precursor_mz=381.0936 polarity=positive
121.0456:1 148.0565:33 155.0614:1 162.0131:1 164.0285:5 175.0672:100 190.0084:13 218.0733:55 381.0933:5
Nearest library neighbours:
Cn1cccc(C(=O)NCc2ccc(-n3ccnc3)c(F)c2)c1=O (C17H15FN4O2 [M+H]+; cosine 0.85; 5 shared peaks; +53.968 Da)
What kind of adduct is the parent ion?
[M+H]+
Exact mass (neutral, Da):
380.0856
Possible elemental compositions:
C16H22ClFO5S (+0.7 ppm), C18H13FN6OS (+2.0 ppm), C13H16N8O2S2 (+6.7 ppm); 170 CHNOPSFCl formulas within 10 ppm
Neutral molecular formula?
C18H13FN6OS
Number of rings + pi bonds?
15
Q: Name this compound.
N-{[3-fluoro-4-(1H-imidazol-1-yl)phenyl]methyl}-2-(pyrazin-2-yl)-1,3-thiazole-4-carboxamide
Molecular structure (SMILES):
O=C(NCc1ccc(-n2ccnc2)c(F)c1)c1csc(-c2cnccn2)n1
Which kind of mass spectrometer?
Bruker timsTOF Pro 2
Collision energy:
40 eV
CCS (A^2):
202.7
